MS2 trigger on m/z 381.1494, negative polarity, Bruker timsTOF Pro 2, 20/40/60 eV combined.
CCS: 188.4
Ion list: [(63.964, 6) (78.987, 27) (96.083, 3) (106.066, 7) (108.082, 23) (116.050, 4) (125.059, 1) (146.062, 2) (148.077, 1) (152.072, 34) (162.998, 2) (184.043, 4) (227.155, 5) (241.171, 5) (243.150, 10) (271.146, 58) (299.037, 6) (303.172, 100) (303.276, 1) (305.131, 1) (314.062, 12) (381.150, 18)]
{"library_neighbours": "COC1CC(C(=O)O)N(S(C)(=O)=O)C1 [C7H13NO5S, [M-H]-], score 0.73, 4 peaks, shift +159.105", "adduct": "[M-H]-", "candidate_formulas": "C18H26N2O5S (+1.1 ppm), C21H22F4O2 (+2.8 ppm), C17H29F2O3PS (+6.2 ppm), C11H26F3N4O5P (-6.8 ppm); 105 CHNOPSFCl formulas within 10 ppm", "formula": "C18H26N2O5S", "fragments": "303.172 C17H23N2O3-, 271.146 C16H19N2O2-, 152.072 C8H10NO2-", "smiles": "COC(=O)C1(NC(=O)CN(c2ccccc2C)S(C)(=O)=O)CCCCC1"}
